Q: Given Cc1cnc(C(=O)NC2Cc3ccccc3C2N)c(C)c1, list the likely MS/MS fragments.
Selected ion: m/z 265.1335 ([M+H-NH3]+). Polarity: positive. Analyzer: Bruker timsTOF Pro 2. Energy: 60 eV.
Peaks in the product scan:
# High [30-100%]
106.066,79.055,77.040
# Mid [5-30%]
115.055
# Low [0-5%]
130.066,89.039
